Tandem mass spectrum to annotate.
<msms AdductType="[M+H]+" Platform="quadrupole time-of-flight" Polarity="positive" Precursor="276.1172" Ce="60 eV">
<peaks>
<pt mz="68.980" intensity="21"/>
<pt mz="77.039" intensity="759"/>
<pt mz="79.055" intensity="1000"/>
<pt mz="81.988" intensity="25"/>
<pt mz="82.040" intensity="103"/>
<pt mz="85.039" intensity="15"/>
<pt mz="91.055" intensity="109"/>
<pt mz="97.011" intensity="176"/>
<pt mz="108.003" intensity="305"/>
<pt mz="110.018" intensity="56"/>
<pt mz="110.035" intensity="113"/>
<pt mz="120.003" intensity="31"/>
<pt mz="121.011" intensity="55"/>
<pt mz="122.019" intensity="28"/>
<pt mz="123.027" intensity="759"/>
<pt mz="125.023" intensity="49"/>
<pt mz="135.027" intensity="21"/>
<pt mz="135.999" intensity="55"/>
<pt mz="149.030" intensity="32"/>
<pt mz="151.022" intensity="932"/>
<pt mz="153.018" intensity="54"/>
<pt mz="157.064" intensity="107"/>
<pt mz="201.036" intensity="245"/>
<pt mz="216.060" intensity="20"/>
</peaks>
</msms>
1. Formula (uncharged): C14H17N3OS
2. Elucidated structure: CSc1ccc(C(=O)Nc2ccnn2C(C)C)cc1
